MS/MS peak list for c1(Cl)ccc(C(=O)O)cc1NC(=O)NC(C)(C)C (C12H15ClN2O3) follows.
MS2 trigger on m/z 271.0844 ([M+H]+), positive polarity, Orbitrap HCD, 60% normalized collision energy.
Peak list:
57.0696  28 | 90.0334  12 | 93.0569  100 | 105.0444  12 | 108.0440  21 | 123.9945  33 | 126.0101  11 | 128.0258  11 | 142.0050  10 | 144.0206  25 | 151.0498  56 | 154.0050  16 | 161.0341  73 | 170.0000  20 | 172.0157  11 | 179.9843  95
